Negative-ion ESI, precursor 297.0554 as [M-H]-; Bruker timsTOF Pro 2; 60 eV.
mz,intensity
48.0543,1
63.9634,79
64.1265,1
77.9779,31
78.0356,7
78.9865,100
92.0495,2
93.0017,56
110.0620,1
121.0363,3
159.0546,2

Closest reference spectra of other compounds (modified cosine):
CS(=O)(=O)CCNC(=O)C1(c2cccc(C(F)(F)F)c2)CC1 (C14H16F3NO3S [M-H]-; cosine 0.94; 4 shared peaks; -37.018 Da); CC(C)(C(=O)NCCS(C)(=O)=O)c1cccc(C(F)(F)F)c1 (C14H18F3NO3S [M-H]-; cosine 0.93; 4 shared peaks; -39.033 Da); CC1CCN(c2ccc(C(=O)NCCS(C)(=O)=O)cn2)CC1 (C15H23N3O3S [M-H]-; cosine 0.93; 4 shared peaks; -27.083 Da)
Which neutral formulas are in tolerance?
C18H12F2S (-0.3 ppm), C12H14N2O5S (+1.1 ppm), C11H16ClFO6 (+2.5 ppm), C17H11FO4 (-4.9 ppm); 63 CHNOPSFCl formulas within 10 ppm
Molecular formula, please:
C12H14N2O5S
Annotated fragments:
93.0017 C2H5O2S-; 78.9865 CH3O2S-; 78.0356 C5H4N-; 77.9779 CH2O2S-; 63.9634 O2S-
SMILES:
O=S1(=O)CCCC(NC(=O)c2ccc(C(=O)O)nc2)C1
